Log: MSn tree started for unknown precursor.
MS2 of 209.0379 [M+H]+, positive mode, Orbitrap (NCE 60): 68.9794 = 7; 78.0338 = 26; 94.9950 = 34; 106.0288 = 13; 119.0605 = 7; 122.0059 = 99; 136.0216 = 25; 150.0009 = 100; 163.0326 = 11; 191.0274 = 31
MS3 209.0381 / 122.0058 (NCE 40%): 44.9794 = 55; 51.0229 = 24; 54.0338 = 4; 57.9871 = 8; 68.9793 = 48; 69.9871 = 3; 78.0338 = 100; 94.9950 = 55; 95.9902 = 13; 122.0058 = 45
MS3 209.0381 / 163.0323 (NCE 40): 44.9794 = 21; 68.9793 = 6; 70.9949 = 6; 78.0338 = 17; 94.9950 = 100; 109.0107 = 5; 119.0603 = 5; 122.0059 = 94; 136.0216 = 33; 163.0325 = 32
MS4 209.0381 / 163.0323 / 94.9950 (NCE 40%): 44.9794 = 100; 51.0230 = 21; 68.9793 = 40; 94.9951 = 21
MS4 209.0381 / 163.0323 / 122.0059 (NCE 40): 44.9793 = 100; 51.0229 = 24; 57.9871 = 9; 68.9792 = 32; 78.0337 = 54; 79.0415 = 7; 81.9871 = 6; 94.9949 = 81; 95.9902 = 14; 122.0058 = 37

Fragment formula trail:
C9H9N2O2S+, minus CH2O2 gives C8H7N2S+, minus C2H3N gives C6H4NS+
Which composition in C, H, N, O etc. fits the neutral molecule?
C9H8N2O2S
Can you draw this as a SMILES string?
Cc1nc(-c2c[nH]cc2C(=O)O)cs1
What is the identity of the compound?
4-(2-methyl-1,3-thiazol-4-yl)-1H-pyrrole-3-carboxylic acid
